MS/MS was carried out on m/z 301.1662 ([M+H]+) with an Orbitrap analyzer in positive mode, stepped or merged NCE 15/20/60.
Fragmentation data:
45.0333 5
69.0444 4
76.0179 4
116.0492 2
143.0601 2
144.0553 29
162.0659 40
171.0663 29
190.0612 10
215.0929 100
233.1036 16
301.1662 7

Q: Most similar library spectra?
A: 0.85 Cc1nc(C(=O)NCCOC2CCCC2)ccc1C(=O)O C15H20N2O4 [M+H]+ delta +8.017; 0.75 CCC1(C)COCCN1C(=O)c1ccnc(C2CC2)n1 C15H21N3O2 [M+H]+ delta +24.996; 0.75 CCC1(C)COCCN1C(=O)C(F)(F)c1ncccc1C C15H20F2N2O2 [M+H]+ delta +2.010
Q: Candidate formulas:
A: C16H20N4O2 (+1.0 ppm), C11H21ClN8 (+3.8 ppm), C14H25N2O3P (-4.5 ppm); 12 CHNOPSFCl formulas within 5 ppm
Q: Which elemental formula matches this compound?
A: C16H20N4O2
Q: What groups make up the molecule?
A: amide; pyridine; morpholine; pyrazole
Q: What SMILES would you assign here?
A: CCC1(C)COCCN1C(=O)c1cc(-n2cccn2)ccn1
